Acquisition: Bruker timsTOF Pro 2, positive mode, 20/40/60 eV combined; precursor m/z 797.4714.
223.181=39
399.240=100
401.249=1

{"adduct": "[2M+H]+", "neutral_mass": "398.2318", "formula": "C22H30N4O3", "fragments": "399.240 C22H31N4O3+, 223.181 C13H23N2O+", "groups": "methoxy, tertiary amine, benzene ring, piperidine, pyrrolidine", "smiles": "c1(OC)cccc(-c2nnc(CN3CCC4(CC3)CN(CC)C3COCC34)o2)c1"}
